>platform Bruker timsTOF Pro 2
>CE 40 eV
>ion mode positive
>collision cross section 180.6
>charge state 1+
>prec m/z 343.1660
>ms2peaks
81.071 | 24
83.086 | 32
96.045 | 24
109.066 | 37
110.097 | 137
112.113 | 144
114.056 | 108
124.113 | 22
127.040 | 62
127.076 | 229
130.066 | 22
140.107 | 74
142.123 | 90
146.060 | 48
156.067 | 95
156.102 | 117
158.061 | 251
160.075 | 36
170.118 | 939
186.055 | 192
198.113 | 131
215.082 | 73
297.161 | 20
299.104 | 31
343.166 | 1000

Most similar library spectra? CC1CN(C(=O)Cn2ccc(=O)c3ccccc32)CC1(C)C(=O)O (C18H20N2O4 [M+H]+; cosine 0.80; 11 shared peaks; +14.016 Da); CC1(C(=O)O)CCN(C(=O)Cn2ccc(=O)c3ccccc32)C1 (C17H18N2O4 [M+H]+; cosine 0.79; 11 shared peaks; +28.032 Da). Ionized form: [M+H]+. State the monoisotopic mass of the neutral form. 342.1580. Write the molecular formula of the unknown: C19H22N2O4. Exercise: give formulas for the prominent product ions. 186.055 C11H8NO2+; 170.118 C9H16NO2+; 158.061 C10H8NO+; 127.076 C7H11O2+; 112.113 C7H14N+. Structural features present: carboxylic acid, amide, benzene ring, pyridine, pyrrolidine. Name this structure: 1-[2-(4-oxo-1,4-dihydroquinolin-1-yl)acetyl]-3-(propan-2-yl)pyrrolidine-3-carboxylic acid. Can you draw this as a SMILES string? CC(C)C1(C(=O)O)CCN(C(=O)Cn2ccc(=O)c3ccccc32)C1.
